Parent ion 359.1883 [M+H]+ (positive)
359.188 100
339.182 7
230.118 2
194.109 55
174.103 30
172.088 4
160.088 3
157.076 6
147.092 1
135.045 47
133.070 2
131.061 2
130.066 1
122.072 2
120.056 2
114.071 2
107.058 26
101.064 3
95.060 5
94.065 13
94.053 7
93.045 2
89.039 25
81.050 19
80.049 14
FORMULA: C19H23FN4O2
FRAGMENTS: 339.182 C19H23N4O2+, 194.109 C10H13FN3+, 174.103 C10H12N3+, 135.045 C8H7O2+, 94.065 C6H8N+, 94.053 C5H6N2+, 89.039 C7H5+, 80.049 C5H6N+
SMILES: CN(CC1CC(F)CN1Cc1ncccn1)C(=O)c1cccc(CO)c1
INSTRUMENT: Bruker timsTOF Pro 2
COLLISION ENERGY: 20/40/60 eV combined
CCS: 183.7
